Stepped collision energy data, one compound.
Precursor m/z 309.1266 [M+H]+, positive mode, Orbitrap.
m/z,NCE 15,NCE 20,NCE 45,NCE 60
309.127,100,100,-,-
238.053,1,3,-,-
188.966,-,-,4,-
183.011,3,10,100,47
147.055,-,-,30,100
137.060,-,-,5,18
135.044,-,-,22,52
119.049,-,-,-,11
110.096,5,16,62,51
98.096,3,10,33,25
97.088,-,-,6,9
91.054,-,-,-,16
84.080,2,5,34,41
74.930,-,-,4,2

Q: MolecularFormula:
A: C15H20N2O3S
Q: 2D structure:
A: O=S(=O)(c1ccc2c(c1)CCO2)N1CC(N2CCCC2)C1
